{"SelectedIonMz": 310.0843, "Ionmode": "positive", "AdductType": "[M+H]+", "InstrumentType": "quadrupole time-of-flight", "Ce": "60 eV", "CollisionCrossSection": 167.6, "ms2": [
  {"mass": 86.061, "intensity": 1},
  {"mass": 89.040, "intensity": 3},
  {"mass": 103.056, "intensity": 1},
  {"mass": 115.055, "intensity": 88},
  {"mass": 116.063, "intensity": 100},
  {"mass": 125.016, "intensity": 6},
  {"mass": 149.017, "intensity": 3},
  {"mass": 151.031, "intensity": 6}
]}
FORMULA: C15H16ClNO4
GROUPS: carboxylic acid; amide; benzene ring; morpholine; aryl chloride
SMILES: O=C(O)C1CN(C(=O)C2(c3ccc(Cl)cc3)CC2)CCO1
